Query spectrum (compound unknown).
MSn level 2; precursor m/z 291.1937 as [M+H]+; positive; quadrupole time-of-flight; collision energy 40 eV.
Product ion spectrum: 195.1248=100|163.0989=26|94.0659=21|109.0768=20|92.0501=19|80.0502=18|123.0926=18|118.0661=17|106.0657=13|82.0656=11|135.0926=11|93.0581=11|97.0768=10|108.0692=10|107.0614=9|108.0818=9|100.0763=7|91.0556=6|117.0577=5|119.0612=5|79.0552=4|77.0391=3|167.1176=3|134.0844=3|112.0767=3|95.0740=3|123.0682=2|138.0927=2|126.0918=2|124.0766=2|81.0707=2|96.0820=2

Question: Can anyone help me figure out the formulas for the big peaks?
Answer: 195.1248 C9H15N4O+; 163.0989 C8H11N4+; 94.0659 C6H8N+
Question: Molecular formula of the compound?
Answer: C14H22N6O
Question: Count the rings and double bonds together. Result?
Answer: 7
Question: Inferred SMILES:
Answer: COC1CN(CCn2nc(C)cc2C)CC1c1c[nH]nn1
